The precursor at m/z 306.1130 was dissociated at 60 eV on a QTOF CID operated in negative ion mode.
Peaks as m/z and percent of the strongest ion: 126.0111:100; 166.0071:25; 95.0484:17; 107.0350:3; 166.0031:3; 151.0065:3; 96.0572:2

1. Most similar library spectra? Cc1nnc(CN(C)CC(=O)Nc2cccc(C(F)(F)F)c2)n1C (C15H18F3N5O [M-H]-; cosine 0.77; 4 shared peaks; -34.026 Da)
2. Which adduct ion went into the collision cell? [M-H]-
3. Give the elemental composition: C14H18ClN5O
4. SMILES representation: c1cc(Cl)ccc1NC(=O)CN(C)Cc1nnc(C)n1C
